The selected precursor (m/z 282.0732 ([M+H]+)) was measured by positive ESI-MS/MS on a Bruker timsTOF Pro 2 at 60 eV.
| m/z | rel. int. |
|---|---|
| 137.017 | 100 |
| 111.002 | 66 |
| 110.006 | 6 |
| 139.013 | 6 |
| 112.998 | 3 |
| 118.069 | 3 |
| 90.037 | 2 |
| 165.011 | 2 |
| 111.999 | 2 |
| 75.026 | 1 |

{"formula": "C12H15N3OS2", "groups": "amide; thioether; imidazole; thiazole", "smiles": "O=C(Cc1cn2ccsc2n1)N1CCCSCC1", "name": "2-{imidazo[2,1-b][1,3]thiazol-6-yl}-1-(1,4-thiazepan-4-yl)ethan-1-one"}
